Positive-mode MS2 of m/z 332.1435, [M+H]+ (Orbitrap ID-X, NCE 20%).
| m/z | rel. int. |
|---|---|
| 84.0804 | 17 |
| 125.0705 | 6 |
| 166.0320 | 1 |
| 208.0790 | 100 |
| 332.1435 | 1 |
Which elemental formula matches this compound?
C17H21N3O2S
Note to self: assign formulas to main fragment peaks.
208.0790 C11H14NOS+; 125.0705 C6H9N2O+; 84.0804 C5H10N+
Any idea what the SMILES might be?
Cc1cc(C)nc(OC2CCCN(C(=O)Cc3ccsc3)C2)n1
